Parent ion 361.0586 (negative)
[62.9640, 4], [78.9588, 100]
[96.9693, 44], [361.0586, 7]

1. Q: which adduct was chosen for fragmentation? [M-H]-
2. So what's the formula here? C16H15N2O6P
3. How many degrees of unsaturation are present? 11
4. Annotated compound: Fosphenytoin
5. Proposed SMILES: O=C1NC(c2ccccc2)(c2ccccc2)C(=O)N1COP(=O)(O)O
6. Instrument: Orbitrap ID-X, MSn scans merged into one pseudo-MS2
7. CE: merged NCE 15/20/30/40/60
